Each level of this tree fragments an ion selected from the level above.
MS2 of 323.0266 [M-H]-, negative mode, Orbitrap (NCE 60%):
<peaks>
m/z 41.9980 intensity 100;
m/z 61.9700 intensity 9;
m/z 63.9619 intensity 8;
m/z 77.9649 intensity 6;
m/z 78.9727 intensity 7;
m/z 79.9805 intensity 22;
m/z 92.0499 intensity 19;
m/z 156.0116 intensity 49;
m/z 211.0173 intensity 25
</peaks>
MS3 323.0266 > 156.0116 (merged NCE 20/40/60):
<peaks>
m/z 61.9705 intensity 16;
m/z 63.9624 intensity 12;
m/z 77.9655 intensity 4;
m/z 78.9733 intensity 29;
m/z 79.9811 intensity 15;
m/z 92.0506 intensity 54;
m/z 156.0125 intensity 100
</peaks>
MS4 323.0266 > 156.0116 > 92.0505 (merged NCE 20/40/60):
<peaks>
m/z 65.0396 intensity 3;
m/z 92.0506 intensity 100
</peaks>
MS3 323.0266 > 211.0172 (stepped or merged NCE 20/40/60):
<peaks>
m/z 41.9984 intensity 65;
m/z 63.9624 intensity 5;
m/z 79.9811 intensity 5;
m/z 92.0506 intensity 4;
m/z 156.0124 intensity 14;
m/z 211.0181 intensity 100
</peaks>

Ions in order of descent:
C14H12ClN2O3S- -(C8H6ClNO)-> C6H6NO2S- -(O2S)-> C6H6N-
Q: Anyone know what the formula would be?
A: C14H13ClN2O3S
Q: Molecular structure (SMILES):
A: NS(=O)(=O)c1ccc(CNC(=O)c2ccccc2Cl)cc1
